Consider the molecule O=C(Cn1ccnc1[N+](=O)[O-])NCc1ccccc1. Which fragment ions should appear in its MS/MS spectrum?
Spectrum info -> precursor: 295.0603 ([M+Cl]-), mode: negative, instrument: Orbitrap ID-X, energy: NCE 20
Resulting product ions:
30-100%: m/z 45.993 [NO2-]
5-30%: m/z 139.003, 277.050
0-5%: m/z 249.055, 266.057
